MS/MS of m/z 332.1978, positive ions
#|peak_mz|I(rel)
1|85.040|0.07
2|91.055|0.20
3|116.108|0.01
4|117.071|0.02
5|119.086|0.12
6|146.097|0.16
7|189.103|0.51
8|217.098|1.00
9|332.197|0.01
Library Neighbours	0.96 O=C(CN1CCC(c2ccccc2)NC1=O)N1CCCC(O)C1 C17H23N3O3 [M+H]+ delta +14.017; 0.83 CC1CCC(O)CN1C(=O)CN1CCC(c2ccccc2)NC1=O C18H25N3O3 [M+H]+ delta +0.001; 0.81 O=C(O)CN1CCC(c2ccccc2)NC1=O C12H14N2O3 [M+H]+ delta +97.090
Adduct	[M+H]+
Candidate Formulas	C18H25N3O3 (+2.8 ppm), C16H22FN7 (-4.7 ppm), C18H25F4N (-5.4 ppm); 23 CHNOPSFCl formulas within 10 ppm
Formula	C18H25N3O3
Fragments	217.098 C12H13N2O2+, 189.103 C11H13N2O+, 146.097 C10H12N+, 119.086 C9H11+, 91.055 C7H7+
Smiles	CC1CC(O)CN(C(=O)CN2CCC(c3ccccc3)NC2=O)C1
Instrument	Bruker timsTOF Pro 2
Collision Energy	stepped 20/40/60 eV
Ccs	181.6
